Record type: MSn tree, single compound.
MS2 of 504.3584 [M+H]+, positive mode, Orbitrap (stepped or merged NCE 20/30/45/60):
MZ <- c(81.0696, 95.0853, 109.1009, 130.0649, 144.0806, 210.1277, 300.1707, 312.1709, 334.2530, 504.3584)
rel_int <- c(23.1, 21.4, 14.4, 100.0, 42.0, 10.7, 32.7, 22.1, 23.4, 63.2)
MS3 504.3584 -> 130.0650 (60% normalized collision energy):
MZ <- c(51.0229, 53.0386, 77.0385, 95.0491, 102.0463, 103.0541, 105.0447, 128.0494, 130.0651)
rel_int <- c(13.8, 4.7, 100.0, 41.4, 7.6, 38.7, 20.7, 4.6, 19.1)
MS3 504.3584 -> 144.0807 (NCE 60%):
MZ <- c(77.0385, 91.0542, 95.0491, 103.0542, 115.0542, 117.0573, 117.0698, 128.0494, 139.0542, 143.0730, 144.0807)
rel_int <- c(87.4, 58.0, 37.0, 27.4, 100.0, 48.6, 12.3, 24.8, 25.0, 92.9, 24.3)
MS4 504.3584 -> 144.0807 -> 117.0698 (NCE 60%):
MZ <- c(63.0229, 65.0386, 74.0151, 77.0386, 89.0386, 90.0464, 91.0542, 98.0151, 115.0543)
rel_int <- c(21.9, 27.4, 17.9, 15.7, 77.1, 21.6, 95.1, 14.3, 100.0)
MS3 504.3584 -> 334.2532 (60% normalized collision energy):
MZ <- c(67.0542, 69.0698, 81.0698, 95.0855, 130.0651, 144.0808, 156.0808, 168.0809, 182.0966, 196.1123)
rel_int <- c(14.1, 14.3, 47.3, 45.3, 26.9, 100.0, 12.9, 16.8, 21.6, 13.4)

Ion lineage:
C32H46N3O2+ -(C23H38N2O2)-> C9H8N+
C32H46N3O2+ -(C22H36N2O2)-> C10H10N+ -(CHN)-> C9H9+
C32H46N3O2+ -(C8H14N2O2)-> C24H32N+
Composition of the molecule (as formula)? C32H45N3O2. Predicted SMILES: CC(C)CC1NC(=O)C2CC34CC5C6(C)CCCC(C)(C)C6CCC5(C)N(c5ccccc53)C4N2C1=O.
